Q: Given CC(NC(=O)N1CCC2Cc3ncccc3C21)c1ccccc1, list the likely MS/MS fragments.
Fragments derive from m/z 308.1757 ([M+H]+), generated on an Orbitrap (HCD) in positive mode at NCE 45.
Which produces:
308.1768, 4 | 189.1022, 3 | 187.0864, 3 | 161.1071, 8 | 144.0805, 100 | 132.0805, 6 | 105.0695, 7
